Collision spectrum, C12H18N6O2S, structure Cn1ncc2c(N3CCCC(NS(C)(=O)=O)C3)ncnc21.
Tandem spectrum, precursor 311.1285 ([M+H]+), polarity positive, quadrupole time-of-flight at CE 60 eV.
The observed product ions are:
# m/z	相対強度 %
108.056	7
122.060	11
133.052	100
135.066	16
147.067	8
148.072	20
149.077	12
150.078	14
161.083	11
162.078	87
164.093	7
174.078	48
176.092	13
186.078	8
188.094	77
216.125	13
CCS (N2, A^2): 165.3
